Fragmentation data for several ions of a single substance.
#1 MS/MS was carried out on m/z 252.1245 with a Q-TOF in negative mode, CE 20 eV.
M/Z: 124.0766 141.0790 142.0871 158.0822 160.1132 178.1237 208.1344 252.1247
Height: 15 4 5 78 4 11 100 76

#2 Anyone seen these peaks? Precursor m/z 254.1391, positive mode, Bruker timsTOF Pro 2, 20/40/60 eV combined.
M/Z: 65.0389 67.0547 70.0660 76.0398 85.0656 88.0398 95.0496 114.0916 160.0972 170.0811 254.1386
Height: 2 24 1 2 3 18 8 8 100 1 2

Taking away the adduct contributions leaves 253.1318 from 252.1245 as [M-H]-, 253.1318 from 254.1391 as [M+H]+.
Formula	C13H19NO4
Fragments	from the [M+H]+ precursor, 160.0972 C7H14NO3+; 114.0916 C6H12NO+; 95.0496 C6H7O+; 88.0398 C3H6NO2+; 67.0547 C5H7+
Smiles	O1CCC(N(CC(=O)O)C(=O)C2CC=CC2)CC1
